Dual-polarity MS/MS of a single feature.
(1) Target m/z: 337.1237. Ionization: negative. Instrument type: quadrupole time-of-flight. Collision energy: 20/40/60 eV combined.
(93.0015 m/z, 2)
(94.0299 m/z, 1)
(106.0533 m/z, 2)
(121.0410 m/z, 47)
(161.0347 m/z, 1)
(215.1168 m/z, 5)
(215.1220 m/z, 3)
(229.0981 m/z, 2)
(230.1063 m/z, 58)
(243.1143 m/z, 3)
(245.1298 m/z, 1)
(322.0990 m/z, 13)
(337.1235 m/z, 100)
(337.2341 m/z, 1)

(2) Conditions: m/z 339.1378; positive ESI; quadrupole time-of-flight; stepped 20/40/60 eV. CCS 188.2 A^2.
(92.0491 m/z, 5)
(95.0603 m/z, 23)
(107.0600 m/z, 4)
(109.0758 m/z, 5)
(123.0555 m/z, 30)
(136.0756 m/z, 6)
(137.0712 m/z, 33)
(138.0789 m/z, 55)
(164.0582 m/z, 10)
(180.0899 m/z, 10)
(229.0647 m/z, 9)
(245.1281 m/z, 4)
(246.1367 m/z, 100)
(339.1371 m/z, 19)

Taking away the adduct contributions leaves 338.1310 from 337.1237 as [M-H]-, 338.1305 from 339.1378 as [M+H]+.
Assigned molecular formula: C16H22N2O4S. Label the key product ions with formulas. from the [M-H]- precursor, 322.0990 C15H18N2O4S-, 243.1143 C14H15N2O2-, 230.1063 C13H14N2O2-. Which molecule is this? 2-(cyclopent-2-en-1-yl)-N-(4-ethanesulfonamido-3-methoxyphenyl)acetamide. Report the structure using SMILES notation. CCS(=O)(=O)Nc1ccc(NC(=O)CC2C=CCC2)cc1OC.
